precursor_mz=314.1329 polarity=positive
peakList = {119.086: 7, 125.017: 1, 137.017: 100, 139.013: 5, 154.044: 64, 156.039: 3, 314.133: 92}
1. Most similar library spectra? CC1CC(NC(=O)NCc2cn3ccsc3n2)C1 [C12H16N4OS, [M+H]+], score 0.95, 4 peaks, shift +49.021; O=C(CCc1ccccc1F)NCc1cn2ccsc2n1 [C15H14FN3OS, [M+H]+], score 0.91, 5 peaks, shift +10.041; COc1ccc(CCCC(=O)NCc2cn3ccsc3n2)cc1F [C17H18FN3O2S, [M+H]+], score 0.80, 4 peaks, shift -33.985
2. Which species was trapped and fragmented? [M+H]+
3. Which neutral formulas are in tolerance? C9H21ClFN7S (+1.4 ppm), C17H19N3OS (+2.4 ppm), C11H19ClF3N5 (-7.9 ppm), C9H17F6N3O2 (+10.0 ppm); 37 CHNOPSFCl formulas within 10 ppm
4. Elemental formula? C17H19N3OS
5. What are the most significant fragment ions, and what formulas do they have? 154.044 C6H8N3S+; 137.017 C6H5N2S+; 119.086 C9H11+
6. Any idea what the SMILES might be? CC(C)(CC(=O)NCc1cn2ccsc2n1)c1ccccc1
7. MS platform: Bruker timsTOF Pro 2
8. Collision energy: 20 eV
9. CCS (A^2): 171.2
